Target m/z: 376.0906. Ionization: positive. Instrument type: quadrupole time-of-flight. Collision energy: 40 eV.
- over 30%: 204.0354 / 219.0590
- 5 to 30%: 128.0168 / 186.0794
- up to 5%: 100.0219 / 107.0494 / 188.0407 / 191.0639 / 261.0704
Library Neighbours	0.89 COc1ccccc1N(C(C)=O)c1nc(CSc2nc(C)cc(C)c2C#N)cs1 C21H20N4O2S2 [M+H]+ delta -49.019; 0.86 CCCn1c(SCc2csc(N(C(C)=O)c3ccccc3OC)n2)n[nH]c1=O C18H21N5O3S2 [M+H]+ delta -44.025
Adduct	[M+H]+
Formula	C16H17N5O2S2
Fragments	219.0590 C11H11N2OS+, 188.0407 C10H8N2S+, 107.0494 C7H7O+
Smiles	COc1ccccc1N(C(C)=O)c1nc(CSc2nncn2C)cs1
Name	N-(2-methoxyphenyl)-N-(4-{[(4-methyl-4H-1,2,4-triazol-3-yl)sulfanyl]methyl}-1,3-thiazol-2-yl)acetamide
